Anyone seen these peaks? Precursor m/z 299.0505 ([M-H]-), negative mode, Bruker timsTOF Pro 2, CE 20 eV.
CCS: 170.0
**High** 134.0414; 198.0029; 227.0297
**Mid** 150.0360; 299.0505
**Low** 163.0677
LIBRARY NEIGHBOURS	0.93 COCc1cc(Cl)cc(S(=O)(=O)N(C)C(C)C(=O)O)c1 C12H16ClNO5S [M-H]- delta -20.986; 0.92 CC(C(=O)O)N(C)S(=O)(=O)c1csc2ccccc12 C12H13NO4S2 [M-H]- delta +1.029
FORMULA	C12H13FN2O4S
FRAGMENTS	227.0297 C9H8FN2O2S-, 198.0029 C8H5FNO2S-, 134.0414 C8H5FN-
GROUPS	carboxylic acid; nitrile; sulfonamide; benzene ring; aryl fluoride
SMILES	Cc1cc(F)cc(C#N)c1S(=O)(=O)N(C)C(C)C(=O)O
